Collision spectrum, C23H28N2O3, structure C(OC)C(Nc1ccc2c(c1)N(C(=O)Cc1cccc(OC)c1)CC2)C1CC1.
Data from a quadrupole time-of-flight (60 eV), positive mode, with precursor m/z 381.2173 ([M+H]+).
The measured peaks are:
135.092:100[C8H11N2+] 121.065:64[C8H9O+] 133.076:37[C8H9N2+] 118.065:29[C8H8N+] 91.054:24[C7H7+] 134.084:23[C8H10N2+] 147.092:21[C9H11N2+] 67.054:18[C5H7+] 119.073:16[C8H9N+] 159.092:9[C10H11N2+] 106.065:6[C7H8N+] 107.061:6 77.039:6[C6H5+] 143.061:5[C9H7N2+] 120.080:5[C8H10N+] 158.083:5 65.039:5[C5H5+] 160.099:5 117.057:5[C8H7N+] 93.058:4[C6H7N+]
